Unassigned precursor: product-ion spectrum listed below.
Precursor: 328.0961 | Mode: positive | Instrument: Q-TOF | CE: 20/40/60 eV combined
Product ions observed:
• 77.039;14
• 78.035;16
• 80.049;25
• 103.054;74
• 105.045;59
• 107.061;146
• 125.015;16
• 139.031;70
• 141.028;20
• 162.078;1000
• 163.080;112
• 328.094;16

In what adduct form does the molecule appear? [M+H]+. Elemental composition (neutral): C16H14ClN5O. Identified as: 3-(2-chlorophenyl)-N-[5-(pyridin-2-yl)-4H-1,2,4-triazol-3-yl]propanamide. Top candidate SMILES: O=C(CCc1ccccc1Cl)Nc1nnc(-c2ccccn2)[nH]1.
